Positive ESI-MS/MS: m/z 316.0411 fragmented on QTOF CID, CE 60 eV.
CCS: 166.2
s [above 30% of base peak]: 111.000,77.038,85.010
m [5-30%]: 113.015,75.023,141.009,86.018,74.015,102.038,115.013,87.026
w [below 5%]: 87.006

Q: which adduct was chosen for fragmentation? [M+H]+. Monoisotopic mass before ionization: 315.0332. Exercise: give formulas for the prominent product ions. 111.000 C6H4Cl+; 85.010 C4H5S+; 77.038 C6H5+. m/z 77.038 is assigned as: C6H5+. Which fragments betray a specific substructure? 77.038 = phenyl. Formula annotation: C13H14ClNO4S. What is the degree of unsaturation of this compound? 7. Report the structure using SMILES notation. O=C(COc1ccccc1Cl)NC1(C(=O)O)CCSC1.
